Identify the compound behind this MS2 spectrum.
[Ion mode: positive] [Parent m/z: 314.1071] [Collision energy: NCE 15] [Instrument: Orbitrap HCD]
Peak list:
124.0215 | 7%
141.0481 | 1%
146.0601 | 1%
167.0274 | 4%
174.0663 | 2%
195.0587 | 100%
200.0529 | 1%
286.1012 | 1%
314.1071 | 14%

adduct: [M+H]+
formula: C15H15N5OS
groups: amide, benzene ring, thiophene
smiles: CC(=NNC(=O)CCn1nnc2ccccc21)c1cccs1
